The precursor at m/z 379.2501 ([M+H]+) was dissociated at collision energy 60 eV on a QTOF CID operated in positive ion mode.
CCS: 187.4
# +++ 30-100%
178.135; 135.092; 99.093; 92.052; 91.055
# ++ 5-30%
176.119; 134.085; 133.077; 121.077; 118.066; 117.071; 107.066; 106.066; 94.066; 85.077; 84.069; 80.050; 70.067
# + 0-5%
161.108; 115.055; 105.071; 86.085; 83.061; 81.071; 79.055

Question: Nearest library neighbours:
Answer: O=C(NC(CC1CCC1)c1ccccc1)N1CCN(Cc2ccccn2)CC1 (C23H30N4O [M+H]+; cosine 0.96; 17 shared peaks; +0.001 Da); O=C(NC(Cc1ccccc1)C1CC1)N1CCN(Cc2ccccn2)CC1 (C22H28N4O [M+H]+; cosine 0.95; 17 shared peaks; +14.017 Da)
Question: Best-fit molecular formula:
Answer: C23H30N4O
Question: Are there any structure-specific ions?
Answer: 91.055 = benzyl/tropylium
Question: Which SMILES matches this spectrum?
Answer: O=C(NC(c1ccccc1)C1CCCC1)N1CCN(Cc2ccccn2)CC1
